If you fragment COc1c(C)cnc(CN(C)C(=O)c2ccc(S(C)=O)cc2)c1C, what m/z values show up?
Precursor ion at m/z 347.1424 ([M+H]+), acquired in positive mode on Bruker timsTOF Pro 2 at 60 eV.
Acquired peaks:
m/e|Relative
77.039|73
91.054|38
92.026|15
93.070|78
96.003|28
104.026|60
120.081|100
121.029|19
123.998|84
150.091|29
151.993|79
Ion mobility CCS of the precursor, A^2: 189.3
